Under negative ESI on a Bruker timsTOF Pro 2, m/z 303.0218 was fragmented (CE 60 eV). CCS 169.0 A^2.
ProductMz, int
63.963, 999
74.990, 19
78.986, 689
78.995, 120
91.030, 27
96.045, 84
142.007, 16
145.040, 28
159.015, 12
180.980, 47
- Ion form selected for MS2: [M-H]-
- Predicted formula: C11H13ClN2O4S
- What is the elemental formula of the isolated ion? C11H12ClN2O4S-
- Name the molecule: 5-chloro-N-(1,1-dioxo-1lambda6-thiolan-3-yl)-6-methoxypyridine-3-carboxamide
- Write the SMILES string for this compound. COc1ncc(C(=O)NC2CCS(=O)(=O)C2)cc1Cl
